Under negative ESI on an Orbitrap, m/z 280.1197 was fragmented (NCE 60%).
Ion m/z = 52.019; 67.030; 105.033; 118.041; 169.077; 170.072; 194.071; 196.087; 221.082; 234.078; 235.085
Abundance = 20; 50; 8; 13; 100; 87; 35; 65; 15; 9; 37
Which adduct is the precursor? [M-H]-. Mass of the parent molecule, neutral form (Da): 281.1277. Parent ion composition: C15H14N5O-. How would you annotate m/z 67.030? C3H3N2-. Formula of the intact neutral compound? C15H15N5O. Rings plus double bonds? 11. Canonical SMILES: OCCn1cc(Nc2ccnc(-c3ccccc3)n2)cn1.
